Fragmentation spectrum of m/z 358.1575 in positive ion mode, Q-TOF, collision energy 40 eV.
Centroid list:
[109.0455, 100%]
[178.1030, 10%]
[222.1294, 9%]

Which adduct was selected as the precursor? [M+H]+. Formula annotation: C19H20FN3O3. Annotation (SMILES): Fc1ccc(CN(Cc2nc(-c3ccoc3)no2)C2CCOCC2)cc1.
